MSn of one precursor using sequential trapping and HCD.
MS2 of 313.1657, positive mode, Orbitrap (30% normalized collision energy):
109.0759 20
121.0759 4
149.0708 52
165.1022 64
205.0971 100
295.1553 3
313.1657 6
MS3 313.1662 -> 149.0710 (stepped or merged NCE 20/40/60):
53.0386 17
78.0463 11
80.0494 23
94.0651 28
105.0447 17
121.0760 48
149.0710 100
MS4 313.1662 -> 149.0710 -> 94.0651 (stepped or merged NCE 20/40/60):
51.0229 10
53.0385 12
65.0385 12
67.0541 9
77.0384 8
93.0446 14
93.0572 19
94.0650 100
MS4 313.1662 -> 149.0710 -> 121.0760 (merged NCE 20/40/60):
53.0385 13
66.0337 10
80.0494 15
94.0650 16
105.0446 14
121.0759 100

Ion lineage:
C17H21N4O2+ -(C9H12N2O)-> C8H9N2O+ -(C2HNO)-> C6H8N+
C17H21N4O2+ -(C9H12N2O)-> C8H9N2O+ -(CO)-> C7H9N2+
adduct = [M+H]+
formula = C17H20N4O2
smiles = COc1cnc2c(c1)CCCN2C(=O)C1CC1c1ccnn1C
